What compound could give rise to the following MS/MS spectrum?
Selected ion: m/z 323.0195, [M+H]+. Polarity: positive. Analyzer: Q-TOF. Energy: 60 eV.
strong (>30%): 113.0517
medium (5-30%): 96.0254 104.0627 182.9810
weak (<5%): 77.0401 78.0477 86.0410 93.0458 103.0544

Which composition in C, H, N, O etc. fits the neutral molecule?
C14H12BrFN2O
Structure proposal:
Cc1c(Br)cccc1CC(=O)Nc1ccncc1F
